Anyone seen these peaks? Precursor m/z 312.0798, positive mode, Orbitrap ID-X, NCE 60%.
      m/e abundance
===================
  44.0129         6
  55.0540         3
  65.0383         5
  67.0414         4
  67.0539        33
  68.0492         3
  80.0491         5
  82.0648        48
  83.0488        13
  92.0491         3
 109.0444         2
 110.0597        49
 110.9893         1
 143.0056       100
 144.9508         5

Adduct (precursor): [M+H]+. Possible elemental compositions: C15H15ClFNO3 (+0.2 ppm), C14H15FNO4P (+0.8 ppm), C14H7F2N7 (-1.9 ppm), C9H18F4NO2PS (-2.2 ppm), C11H16F2NO5P (-2.9 ppm); 32 CHNOPSFCl formulas within 5 ppm. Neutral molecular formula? C15H15ClFNO3. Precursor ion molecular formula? C15H16ClFNO3+. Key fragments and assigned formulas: 143.0056 C7H5ClF+, 110.0597 C6H8NO+, 82.0648 C5H8N+. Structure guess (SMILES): COC(CNC(=O)Cc1c(F)cccc1Cl)c1ccco1.
